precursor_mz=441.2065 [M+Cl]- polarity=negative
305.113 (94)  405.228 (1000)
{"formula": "C24H30N4O2", "fragments": "405.228 C24H29N4O2-", "smiles": "c1cccc(N(CCCC)CCCNc2nc(C(=O)OCC)nc3ccccc23)c1", "instrument": "Orbitrap ID-X", "collision_energy": "20% (normalized)"}
